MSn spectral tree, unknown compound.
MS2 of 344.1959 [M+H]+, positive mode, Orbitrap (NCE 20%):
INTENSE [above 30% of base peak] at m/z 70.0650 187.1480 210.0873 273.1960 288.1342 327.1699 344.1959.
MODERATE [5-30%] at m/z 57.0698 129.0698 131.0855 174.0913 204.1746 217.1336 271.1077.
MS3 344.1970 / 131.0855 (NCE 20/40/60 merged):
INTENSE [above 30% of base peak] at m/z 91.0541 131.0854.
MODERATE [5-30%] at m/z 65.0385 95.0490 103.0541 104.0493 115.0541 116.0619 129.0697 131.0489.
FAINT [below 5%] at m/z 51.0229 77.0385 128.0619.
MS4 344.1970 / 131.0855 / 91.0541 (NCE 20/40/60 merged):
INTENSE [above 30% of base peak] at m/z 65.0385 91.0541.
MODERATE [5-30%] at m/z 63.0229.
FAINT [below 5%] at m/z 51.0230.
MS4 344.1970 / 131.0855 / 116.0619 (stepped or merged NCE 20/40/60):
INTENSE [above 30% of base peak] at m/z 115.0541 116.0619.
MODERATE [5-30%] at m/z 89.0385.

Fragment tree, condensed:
C19H26N3O3+, minus C9H15N3O3 gives C10H11+, minus C3H4 gives C7H7+
C19H26N3O3+, minus C9H15N3O3 gives C10H11+, minus CH3 gives C9H8+
- Formula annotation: C19H25N3O3
- Candidate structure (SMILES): c1cc(C2CCCN2C(=O)CC2NC(=O)NC2=O)ccc1C(C)(C)C
